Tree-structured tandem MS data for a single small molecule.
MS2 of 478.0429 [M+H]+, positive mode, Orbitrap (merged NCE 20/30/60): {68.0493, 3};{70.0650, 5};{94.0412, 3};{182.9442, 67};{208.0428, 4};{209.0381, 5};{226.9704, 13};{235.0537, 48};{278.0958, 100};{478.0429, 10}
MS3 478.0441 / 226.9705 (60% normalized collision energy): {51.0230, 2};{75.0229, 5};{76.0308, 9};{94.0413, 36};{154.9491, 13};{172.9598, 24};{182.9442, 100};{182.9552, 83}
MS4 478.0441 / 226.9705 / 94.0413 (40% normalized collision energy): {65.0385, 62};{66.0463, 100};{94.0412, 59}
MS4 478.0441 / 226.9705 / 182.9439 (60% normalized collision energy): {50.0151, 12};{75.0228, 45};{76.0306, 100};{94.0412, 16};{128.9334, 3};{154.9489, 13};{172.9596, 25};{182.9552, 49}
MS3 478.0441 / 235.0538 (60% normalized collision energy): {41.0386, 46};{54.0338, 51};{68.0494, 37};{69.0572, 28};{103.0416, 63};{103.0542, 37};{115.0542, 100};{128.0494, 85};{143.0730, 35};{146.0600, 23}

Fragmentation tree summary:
C20H21BrN3O4S+, minus C11H13N3O2S gives C9H8BrO2+, minus C3H2BrO gives C6H6O+
C20H21BrN3O4S+, minus C11H13N3O2S gives C9H8BrO2+, minus C2H4O gives C7H4BrO+
C20H21BrN3O4S+, minus C9H10BrNO2 gives C11H11N2O2S+
1. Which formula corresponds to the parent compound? C20H20BrN3O4S
2. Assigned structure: O=C(OCCN1CCN(C2=NS(=O)(=O)c3ccccc32)CC1)c1ccccc1Br
